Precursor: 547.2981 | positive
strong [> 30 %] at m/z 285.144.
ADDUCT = [2M+Na]+
FORMULA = C12H18N6O
FRAGMENTS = 285.144 C12H18N6NaO+
RDBE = 7
INSTRUMENT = Bruker timsTOF Pro 2
COLLISION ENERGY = 20/40/60 eV combined
CCS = 249.8
